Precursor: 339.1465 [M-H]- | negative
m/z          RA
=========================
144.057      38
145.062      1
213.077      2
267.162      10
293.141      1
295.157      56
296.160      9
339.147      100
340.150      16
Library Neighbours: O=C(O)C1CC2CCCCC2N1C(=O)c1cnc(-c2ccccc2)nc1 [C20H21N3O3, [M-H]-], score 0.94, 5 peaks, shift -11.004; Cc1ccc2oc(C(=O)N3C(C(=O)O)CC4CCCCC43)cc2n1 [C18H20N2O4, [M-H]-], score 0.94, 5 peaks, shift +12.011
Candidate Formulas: C9H22FN8O3P (+0.4 ppm), C18H20N4O3 (+0.7 ppm), C14H24F3N2O2P (+3.0 ppm), C17H25ClN2O3 (-4.7 ppm), C13H26F2N4S2 (-8.6 ppm); 51 CHNOPSFCl formulas within 10 ppm
Formula: C18H20N4O3
Smiles: O=C(O)C1CC2CCCCC2N1C(=O)c1ccc(-c2ncn[nH]2)cc1
Instrument: Bruker timsTOF Pro 2
Collision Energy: 20 eV
Ccs: 186.1
